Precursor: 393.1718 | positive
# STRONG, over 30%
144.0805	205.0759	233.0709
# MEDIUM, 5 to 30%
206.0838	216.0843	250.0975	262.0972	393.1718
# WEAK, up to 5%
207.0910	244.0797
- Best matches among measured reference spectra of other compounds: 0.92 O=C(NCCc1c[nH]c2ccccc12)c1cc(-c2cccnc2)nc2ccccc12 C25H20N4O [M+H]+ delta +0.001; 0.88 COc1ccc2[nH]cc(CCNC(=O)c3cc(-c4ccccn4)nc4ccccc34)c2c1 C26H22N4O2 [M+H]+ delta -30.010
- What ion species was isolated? [M+H]+
- Formulas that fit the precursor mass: C15H31Cl2FN2O4 (+0.1 ppm), C22H29FOS2 (+0.4 ppm), C25H20N4O (+2.1 ppm), C15H21FN10S (-2.6 ppm); 56 CHNOPSFCl formulas within 5 ppm
- Formula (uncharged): C25H20N4O
- What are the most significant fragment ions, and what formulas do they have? 262.0972 C16H12N3O+; 250.0975 C15H12N3O+; 233.0709 C15H9N2O+; 207.0910 C14H11N2+; 206.0838 C14H10N2+; 205.0759 C14H9N2+; 144.0805 C10H10N+
- Name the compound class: Organoheterocyclic compounds > Quinolines and derivatives > Quinoline carboxamides
- Identify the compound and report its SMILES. c12ccccc1c(CCNC(=O)c1cc(-c3ccncc3)nc3ccccc13)c[nH]2
- Instrument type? Orbitrap ID-X
- CE: 45% (normalized)
